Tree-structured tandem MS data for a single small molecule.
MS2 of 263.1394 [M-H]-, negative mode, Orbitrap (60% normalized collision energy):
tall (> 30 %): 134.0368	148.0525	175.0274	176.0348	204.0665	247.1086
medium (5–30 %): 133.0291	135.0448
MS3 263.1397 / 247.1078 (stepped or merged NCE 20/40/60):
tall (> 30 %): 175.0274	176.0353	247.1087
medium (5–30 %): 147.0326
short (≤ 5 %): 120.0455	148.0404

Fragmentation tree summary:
C14H19N2O3-, minus CH4 gives C13H15N2O3-
FORMULA	C14H20N2O3
CLASS	Cinnamic acids and derivatives
SMILES	COc1cc(C=CC(=O)NCCCCN)ccc1O
NAME	Feruloylputrescine
